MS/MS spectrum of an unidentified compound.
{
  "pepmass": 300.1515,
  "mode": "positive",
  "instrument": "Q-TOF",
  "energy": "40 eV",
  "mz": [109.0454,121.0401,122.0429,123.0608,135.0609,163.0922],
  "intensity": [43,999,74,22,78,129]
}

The [M+H]+ assignment implies a neutral mass of 300.1515 - 1.0073 = 299.1442 Da.
Accurate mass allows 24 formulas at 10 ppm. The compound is C17H18FN3O (+2.8 ppm, 10 rings plus double bonds).
Main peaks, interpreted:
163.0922 C11H12F+, loss of C6H7N3O
135.0609 C9H8F+, loss of C8H11N3O
121.0401 C6H5N2O+, loss of C11H14FN
109.0454 C7H6F+, loss of C10H13N3O; fluorobenzyl
Q: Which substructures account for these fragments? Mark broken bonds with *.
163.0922 *CC(C)CC(*)c1cccc(F)c1
121.0401 *C(=O)Nc1cccnc1
109.0454 *C(*)c1cccc(F)c1
Note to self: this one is CC1CC(c2cccc(F)c2)N(C(=O)Nc2cccnc2)C1, C17H18FN3O.
